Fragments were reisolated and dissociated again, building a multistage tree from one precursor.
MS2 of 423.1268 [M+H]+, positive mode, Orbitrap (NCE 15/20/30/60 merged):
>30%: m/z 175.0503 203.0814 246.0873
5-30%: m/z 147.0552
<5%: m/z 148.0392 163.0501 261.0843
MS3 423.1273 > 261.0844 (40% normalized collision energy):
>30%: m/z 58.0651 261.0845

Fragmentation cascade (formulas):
C19H18F3N4O4+ -(C8H6N2O2)-> C11H12F3N2O2+
Composition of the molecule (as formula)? C19H17F3N4O4
Give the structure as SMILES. O=C(NCCCn1nc(-c2ccco2)ccc1=O)Nc1ccc(OC(F)(F)F)cc1
